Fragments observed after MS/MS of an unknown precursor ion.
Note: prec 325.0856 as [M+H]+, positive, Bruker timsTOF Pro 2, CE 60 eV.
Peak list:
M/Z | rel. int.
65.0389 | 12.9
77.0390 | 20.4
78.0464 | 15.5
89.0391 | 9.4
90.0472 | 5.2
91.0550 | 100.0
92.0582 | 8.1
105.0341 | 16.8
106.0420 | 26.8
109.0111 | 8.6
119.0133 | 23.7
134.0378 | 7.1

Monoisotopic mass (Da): 324.0780
Elemental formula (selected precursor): C14H17N2O5S+
Major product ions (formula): 106.0420 C7H6O+, 91.0550 C7H7+, 77.0390 C6H5+
Which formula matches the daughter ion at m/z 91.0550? C7H7+
Going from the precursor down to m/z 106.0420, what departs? C7H11N2O4S
Which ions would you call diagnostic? 105.0341 = benzoyl; 77.0390 = phenyl
So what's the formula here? C14H16N2O5S
RDB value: 8
Functional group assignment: ester; methoxy; aniline nitrogen; sulfonamide; benzene ring
Putative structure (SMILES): COC(=O)c1cccc(S(=O)(=O)Nc2c(C)noc2C)c1C
